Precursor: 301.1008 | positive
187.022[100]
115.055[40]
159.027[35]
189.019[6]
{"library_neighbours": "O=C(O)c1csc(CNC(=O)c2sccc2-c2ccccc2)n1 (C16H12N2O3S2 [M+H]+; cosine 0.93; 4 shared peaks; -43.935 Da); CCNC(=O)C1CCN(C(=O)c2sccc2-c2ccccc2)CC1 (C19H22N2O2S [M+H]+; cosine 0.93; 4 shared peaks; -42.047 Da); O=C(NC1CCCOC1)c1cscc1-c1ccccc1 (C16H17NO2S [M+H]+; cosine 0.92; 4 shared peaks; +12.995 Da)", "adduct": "[M+H]+", "formula": "C16H16N2O2S", "fragments": "187.022 C11H7OS+; 159.027 C10H7S+", "smiles": "NC(=O)C1CCN(C(=O)c2sccc2-c2ccccc2)C1", "instrument": "Bruker timsTOF Pro 2", "collision_energy": "40 eV", "ccs": "164.7"}
